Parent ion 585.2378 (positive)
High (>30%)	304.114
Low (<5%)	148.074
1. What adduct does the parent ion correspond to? [2M+Na]+
2. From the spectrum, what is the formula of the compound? C12H18F3NO3
3. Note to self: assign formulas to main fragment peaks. 148.074 C7H11NNaO+
4. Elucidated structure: CC(CC(=O)N1CCCCC1CC(=O)O)C(F)(F)F
5. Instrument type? Bruker timsTOF Pro 2
6. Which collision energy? stepped 20/40/60 eV
7. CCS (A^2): 223.7
